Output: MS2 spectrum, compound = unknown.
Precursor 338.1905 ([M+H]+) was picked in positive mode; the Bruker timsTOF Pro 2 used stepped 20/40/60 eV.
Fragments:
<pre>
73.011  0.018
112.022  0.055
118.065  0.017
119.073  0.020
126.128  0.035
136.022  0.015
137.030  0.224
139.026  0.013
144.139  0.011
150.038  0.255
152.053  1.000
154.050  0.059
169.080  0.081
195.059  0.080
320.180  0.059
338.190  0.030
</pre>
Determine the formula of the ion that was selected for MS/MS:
C17H28N3O2S+
Top-ranked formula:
C17H27N3O2S
What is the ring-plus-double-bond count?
6
Assigned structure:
Cc1cnc(C(NC(=O)NCC2(O)CCCCCC2)C2CC2)s1
